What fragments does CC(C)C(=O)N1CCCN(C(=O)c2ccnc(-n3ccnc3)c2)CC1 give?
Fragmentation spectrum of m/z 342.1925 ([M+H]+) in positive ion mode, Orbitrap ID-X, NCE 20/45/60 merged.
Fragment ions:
large [>30%] at m/z 272.151 [C14H18N5O+]	342.192 [C18H24N5O2+].
medium [5-30%] at m/z 41.039 [C3H5+]	43.054 [C3H7+]	144.056 [C8H6N3+]	172.051 [C9H6N3O+]	229.109 [C12H13N4O+].
small [<5%] at m/z 71.049 [C4H7O+]	145.064 [C8H7N3+]	146.071 [C8H8N3+]	201.077 [C10H9N4O+]	215.093 [C11H11N4O+].
